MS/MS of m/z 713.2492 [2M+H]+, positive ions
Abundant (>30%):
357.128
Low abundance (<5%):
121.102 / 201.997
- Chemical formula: C16H21FN2O4S
- Compute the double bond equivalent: 7
- Inferred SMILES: CC1N(C(=O)c2ccc(S(N)(=O)=O)c(F)c2)CCC12CCOCC2
- Instrument: Bruker timsTOF Pro 2
- Collision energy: 20/40/60 eV combined
- Collision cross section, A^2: 256.5
